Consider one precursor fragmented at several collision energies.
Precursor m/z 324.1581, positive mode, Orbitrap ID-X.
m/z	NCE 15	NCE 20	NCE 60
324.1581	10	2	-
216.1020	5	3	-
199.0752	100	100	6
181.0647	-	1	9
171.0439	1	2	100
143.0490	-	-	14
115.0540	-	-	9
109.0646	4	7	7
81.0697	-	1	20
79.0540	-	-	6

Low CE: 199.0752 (C13H11O2+) most intense. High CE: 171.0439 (C11H7O2+) most intense.
{"adduct": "[M+H]+", "formula": "C20H21NO3", "smiles": "CCOc1ccc2ccccc2c1C(=O)NC(C)Cc1ccoc1"}
